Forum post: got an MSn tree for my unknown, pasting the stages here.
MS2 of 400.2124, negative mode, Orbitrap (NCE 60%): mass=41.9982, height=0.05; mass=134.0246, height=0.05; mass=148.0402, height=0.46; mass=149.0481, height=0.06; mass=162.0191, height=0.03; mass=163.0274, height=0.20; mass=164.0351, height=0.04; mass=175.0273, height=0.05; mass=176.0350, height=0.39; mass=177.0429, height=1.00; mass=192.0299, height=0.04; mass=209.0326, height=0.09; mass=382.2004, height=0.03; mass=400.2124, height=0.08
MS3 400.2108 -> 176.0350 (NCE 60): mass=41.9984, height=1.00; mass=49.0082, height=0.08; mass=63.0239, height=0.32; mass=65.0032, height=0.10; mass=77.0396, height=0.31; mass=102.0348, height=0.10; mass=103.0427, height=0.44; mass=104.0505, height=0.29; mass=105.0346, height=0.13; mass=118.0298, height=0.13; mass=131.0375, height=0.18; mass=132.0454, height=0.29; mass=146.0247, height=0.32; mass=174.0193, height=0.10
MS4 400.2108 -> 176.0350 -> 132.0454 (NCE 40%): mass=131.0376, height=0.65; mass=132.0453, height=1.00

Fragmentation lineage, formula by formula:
C23H30NO5- -(C14H24O2)-> C9H6NO3- -(CO2)-> C8H6NO-
How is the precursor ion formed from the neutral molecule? [M-H]-. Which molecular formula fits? C23H31NO5. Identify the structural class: Isoindolines. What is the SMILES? CC1CCC2C(C)(C)C(O)C(O)CC2(C)C12Cc1c(O)cc3c(c1O2)CNC3=O. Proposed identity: Chartarlactam J.
